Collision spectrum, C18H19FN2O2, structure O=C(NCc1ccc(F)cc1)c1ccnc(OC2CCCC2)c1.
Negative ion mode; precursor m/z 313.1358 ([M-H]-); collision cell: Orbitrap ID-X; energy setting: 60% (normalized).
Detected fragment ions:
|m/z (Th)|Int.|annotation|
|---:|---:|---:|
|41.003|3|C2HO-|
|41.998|18|CNO-|
|66.034|2|C4H4N-|
|68.014|9||
|84.008|4||
|93.021|100|C5H3NO-|
|94.029|89|C5H4NO-|
|95.030|4|C6H4F-|
|96.009|19||
|109.016|16||
|120.025|3||
|150.035|3||
|162.092|3|C10H12NO-|
